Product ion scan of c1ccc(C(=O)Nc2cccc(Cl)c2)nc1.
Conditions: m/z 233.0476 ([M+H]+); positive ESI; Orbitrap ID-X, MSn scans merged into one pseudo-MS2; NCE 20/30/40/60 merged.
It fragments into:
96.044;100,124.039;52,215.037;48,51.023;36,78.034;35,233.048;12,129.010;9,106.029;8,
75.023;8,139.006;6
